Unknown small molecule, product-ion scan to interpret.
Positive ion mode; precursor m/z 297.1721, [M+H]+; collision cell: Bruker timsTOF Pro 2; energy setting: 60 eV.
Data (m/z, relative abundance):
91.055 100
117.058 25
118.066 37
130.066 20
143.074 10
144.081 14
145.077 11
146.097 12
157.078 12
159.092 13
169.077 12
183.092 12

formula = C17H20N4O
smiles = c1(-n2ncc(NCc3cc(C)on3)c2CC)ccccc1C
